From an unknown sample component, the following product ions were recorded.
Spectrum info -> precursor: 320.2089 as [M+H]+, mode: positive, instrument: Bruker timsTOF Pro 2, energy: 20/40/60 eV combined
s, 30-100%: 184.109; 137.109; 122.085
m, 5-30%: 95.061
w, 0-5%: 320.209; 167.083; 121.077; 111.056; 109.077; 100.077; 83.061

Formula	C16H25N5O2
Groups	secondary amine, pyrazole
Smiles	c1(C)noc(C2CCC(CNCc3c[nH]nc3C(C)(C)C)O2)n1
